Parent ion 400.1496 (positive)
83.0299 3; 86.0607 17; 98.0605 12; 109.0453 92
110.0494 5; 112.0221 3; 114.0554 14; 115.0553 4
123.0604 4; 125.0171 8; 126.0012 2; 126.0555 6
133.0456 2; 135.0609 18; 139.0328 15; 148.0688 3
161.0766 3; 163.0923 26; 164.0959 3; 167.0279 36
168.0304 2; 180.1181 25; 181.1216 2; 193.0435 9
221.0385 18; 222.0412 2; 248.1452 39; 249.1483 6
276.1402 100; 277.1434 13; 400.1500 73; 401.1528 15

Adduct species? [M+H]+
Give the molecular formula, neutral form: C21H22FN3O2S
Which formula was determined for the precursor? C21H23FN3O2S+
Which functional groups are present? amide; benzene ring; pyrrolidine; thiophene; aryl fluoride
Putative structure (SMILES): O=C(CCCc1nc(-c2cccs2)no1)N1CCCC1Cc1ccc(F)cc1
Instrument: Bruker timsTOF Pro 2
CE: stepped 20/40/60 eV
Collision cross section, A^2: 189.8
